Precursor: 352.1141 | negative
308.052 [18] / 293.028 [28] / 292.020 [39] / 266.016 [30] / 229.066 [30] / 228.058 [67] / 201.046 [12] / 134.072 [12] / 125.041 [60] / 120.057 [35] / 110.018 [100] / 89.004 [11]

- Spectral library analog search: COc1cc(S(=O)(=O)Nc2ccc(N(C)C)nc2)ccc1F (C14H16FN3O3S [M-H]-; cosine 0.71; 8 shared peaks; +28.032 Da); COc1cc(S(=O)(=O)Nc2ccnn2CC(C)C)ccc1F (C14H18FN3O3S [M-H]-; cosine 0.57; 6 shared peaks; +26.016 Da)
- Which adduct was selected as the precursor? [M-H]-
- Neutral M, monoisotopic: 353.1209
- Formula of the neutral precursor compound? C16H20FN3O3S
- Fragment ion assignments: 308.052 C13H11FN3O3S-, 293.028 C12H8FN3O3S-, 134.072 C7H8N3-, 125.041 C7H6FO-, 89.004 C6HO-
- Structure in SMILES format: CCN(CC)c1ccc(NS(=O)(=O)c2ccc(F)c(OC)c2)cn1
- Instrument: Bruker timsTOF Pro 2
- Collision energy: 60 eV
- Collision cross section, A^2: 183.9
